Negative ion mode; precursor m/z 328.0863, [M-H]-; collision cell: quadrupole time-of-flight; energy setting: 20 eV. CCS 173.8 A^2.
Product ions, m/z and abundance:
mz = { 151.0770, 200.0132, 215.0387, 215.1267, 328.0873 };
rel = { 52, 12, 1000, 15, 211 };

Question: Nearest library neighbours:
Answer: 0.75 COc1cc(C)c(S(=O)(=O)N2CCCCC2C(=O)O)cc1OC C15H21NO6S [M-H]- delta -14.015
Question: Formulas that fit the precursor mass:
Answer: C14H19NO6S (+0.8 ppm), C12H19ClF3N3S (-1.4 ppm), C11H17F2NO8 (+4.1 ppm), C10H18F3N5S2 (-6.1 ppm); 61 CHNOPSFCl formulas within 10 ppm
Question: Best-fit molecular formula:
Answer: C14H19NO6S
Question: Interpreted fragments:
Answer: 215.0387 C9H11O4S-, 151.0770 C9H11O2-
Question: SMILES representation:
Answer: COc1cc(C)c(S(=O)(=O)N2CCCC2C(=O)O)cc1OC
